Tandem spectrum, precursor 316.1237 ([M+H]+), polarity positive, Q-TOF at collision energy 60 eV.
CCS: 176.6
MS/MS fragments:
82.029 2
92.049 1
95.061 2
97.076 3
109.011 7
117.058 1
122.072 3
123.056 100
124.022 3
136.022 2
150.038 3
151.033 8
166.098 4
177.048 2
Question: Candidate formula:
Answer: C15H17N5OS
Question: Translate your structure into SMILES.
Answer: Cc1cc(C(=O)NCCNc2nc3ccccc3s2)n(C)n1
